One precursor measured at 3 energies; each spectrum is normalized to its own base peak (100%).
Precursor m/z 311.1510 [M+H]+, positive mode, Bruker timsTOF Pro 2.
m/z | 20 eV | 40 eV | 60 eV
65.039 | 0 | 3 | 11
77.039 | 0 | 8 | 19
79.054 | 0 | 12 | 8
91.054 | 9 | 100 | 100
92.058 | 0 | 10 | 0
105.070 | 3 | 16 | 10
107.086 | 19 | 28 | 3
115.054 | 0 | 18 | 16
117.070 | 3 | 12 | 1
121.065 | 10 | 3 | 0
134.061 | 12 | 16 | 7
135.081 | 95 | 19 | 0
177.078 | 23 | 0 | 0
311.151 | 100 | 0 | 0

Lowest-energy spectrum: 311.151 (C17H19N4O2+) on top. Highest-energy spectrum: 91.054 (C7H7+) on top.
1. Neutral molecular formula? C17H18N4O2
2. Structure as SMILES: COc1cccc(-c2nnn(CCOc3ccc(C)cc3)n2)c1
